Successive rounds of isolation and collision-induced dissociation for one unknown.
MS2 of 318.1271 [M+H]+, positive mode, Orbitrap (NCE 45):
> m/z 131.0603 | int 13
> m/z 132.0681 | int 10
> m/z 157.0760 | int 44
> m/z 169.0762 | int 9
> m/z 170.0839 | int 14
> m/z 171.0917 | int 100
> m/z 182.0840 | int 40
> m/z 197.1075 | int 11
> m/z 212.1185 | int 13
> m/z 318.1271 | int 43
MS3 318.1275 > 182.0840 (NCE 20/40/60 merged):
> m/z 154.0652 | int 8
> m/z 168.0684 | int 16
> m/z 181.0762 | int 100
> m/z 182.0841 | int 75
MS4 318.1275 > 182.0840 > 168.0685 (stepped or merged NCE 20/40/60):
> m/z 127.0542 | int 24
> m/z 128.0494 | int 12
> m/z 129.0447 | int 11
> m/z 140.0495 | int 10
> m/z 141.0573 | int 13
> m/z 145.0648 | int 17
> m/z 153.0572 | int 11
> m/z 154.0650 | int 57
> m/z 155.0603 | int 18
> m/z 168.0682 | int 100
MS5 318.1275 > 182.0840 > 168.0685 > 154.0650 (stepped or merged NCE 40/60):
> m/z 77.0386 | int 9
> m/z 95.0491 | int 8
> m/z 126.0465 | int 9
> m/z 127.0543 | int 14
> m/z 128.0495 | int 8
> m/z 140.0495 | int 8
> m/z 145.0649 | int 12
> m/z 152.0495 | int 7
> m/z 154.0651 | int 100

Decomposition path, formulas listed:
C16H20N3O2S+ -(C4H10NO2S)-> C12H10N2+ -(CH2)-> C11H8N2+ -(N)-> C11H8N+
Formula: C16H19N3O2S
Smiles: O=S(=O)(C1CC1)N1CCC(c2ccc3cccnc3n2)CC1
Name: 2-[1-(cyclopropanesulfonyl)piperidin-4-yl]-1,8-naphthyridine
